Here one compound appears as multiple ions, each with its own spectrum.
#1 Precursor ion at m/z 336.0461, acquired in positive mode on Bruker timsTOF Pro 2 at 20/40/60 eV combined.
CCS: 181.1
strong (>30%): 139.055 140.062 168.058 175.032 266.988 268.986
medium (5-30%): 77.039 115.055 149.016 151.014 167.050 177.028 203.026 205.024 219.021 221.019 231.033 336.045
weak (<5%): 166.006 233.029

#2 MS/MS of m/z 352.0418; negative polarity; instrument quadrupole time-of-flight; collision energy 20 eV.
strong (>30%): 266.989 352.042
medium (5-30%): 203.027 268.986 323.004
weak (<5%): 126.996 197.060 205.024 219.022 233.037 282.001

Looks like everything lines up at 353.0494 from 336.0461 as [M+H-H2O]+; 353.0491 from 352.0418 as [M-H]- neutral.
formula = C16H16ClNO4S
fragments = from the [M-H]- precursor, 323.004 C14H10ClNO4S-; 282.001 C12H9ClNO3S-; 266.989 C12H8ClO3S-; 203.027 C12H8ClO-
smiles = O=S(=O)(NC1(CO)CC1)c1ccc(Oc2ccccc2)c(Cl)c1
